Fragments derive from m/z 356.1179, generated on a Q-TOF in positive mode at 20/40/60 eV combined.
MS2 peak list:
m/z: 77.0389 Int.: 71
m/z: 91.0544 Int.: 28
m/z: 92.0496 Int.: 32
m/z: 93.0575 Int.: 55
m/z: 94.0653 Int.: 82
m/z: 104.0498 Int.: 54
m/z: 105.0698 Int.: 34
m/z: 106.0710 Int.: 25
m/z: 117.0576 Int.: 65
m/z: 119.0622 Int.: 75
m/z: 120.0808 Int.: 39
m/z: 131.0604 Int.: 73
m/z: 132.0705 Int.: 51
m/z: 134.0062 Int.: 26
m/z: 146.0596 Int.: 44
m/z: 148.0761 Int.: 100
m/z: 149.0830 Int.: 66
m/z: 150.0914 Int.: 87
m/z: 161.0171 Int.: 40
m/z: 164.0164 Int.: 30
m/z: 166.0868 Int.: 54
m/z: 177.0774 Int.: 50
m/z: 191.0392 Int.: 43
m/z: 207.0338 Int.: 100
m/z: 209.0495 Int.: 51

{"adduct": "[M+H]+", "formula": "C17H17N5O2S", "fragments": "207.0338 C8H7N4OS+; 150.0914 C9H12NO+; 148.0761 C9H10NO+", "smiles": "CC(C(=O)Nc1ccccc1)S(=O)Cc1nnnn1-c1ccccc1"}
